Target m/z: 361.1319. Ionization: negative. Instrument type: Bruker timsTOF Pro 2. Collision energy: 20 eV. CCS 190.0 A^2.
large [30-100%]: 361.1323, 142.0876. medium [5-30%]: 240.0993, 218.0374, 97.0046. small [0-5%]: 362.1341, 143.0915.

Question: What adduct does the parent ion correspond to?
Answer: [M-H]-
Question: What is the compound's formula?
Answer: C17H19FN4O4
Question: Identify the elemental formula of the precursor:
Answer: C17H18FN4O4-
Question: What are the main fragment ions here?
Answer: 218.0374 C10H5FN3O2-; 142.0876 C7H12NO2-
Question: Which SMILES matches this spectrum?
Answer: O=C(O)CC1CCCN(C(=O)NCc2nc(-c3cccc(F)c3)no2)C1
Question: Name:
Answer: 2-[1-({[3-(3-fluorophenyl)-1,2,4-oxadiazol-5-yl]methyl}carbamoyl)piperidin-3-yl]acetic acid
